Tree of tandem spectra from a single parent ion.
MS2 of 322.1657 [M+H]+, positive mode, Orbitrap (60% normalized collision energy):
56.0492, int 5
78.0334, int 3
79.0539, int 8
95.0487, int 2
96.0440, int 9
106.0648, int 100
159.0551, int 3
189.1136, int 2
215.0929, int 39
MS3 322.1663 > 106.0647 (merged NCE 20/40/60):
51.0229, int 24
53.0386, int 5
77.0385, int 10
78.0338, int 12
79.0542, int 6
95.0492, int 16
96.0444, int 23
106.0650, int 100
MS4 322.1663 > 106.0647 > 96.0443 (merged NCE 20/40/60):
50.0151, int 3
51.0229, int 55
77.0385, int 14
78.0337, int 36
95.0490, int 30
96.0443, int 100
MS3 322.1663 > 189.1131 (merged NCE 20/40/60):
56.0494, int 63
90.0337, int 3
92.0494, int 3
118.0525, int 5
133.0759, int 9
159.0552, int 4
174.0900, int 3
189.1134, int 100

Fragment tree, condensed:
C18H20N5O+ -(C11H12N4O)-> C7H8N+
C18H20N5O+ -(C8H7NO)-> C10H13N4+
{"formula": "C18H19N5O", "smiles": "CCc1cccnc1C(=O)Nc1cccc(-c2nnc(C)n2C)c1"}
